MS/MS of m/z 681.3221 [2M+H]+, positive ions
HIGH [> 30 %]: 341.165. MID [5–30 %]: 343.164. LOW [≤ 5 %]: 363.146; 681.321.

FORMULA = C15H24N4O3S
INSTRUMENT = Bruker timsTOF Pro 2
COLLISION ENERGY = 20 eV
CCS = 245.0
